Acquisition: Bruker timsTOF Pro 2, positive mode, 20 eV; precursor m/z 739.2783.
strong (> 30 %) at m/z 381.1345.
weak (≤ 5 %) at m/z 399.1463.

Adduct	[2M+Na]+
Formula	C18H19FN4O3
Precursor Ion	C36H38F2N8NaO6+
Rdbe	11
